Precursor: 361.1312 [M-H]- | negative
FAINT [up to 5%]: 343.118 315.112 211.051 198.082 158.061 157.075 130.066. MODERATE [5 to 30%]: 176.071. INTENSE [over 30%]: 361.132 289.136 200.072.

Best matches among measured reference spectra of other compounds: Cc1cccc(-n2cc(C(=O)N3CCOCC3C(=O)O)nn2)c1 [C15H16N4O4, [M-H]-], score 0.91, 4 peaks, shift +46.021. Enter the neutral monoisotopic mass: 362.1379. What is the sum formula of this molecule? C20H18N4O3. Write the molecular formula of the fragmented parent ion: C20H17N4O3-. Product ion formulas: 176.071 C10H10NO2-; 158.061 C10H8NO-; 130.066 C9H8N-. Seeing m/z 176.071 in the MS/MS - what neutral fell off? C10H7N3O. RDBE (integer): 14. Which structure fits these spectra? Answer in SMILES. O=C(O)C1Cc2ccccc2CN1C(=O)c1cn(Cc2ccccc2)nn1. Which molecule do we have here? 2-(1-benzyl-1H-1,2,3-triazole-4-carbonyl)-1,2,3,4-tetrahydroisoquinoline-3-carboxylic acid. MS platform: Bruker timsTOF Pro 2. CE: 20 eV. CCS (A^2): 188.6.
